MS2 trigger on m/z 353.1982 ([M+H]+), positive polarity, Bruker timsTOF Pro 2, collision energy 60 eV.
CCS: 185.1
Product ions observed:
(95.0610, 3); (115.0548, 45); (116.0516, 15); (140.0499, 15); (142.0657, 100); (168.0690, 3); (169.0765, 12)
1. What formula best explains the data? C20H24N4O2
2. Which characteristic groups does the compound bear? alcohol, aniline nitrogen, benzene ring, pyridine, pyrazole
3. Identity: [2-({[(2R,3S)-2-(1-methyl-1H-pyrazol-4-yl)oxan-3-yl]methyl}amino)quinolin-3-yl]methanol
4. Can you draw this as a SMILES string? Cn1cc(C2OCCCC2CNc2nc3ccccc3cc2CO)cn1
